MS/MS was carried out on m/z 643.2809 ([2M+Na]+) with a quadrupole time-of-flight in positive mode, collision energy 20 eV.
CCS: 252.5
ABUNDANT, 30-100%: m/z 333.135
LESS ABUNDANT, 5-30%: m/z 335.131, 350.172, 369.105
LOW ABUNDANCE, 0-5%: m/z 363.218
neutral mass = 310.1448
formula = C16H23ClN2O2
rdbe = 6
